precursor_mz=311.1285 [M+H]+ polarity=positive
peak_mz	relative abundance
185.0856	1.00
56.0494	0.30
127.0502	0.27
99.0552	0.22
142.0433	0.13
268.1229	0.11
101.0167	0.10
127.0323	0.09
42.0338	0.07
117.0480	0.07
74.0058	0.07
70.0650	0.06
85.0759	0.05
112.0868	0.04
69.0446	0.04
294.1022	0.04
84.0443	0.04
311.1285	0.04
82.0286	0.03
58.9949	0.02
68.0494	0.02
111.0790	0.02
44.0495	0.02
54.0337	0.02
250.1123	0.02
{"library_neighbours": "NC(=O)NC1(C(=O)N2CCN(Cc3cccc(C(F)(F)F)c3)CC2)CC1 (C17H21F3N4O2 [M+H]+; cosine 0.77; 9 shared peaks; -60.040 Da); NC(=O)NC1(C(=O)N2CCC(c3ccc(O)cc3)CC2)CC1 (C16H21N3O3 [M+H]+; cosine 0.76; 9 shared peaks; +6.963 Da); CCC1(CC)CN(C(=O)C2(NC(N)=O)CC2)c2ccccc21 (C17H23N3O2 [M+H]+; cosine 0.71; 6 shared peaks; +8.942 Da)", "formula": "C12H18N6O2S", "precursor_ion": "C12H19N6O2S+", "groups": "amide, urea, piperazine", "smiles": "Cc1nsc(N2CCN(C(=O)C3(NC(N)=O)CC3)CC2)n1", "instrument": "Orbitrap ID-X, MSn scans merged into one pseudo-MS2", "collision_energy": "NCE 20/30/40/60 merged"}
